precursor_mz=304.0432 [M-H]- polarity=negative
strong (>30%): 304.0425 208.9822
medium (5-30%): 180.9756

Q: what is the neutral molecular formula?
C13H12ClN5S
Determine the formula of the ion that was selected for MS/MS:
C13H11ClN5S-
Annotated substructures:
thioether, benzene ring, imidazole, aryl chloride
SMILES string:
Cn1ccnc1CSc1nnc(-c2ccc(Cl)cc2)[nH]1
Instrument:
Bruker timsTOF Pro 2
CE:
20 eV
CCS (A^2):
170.6
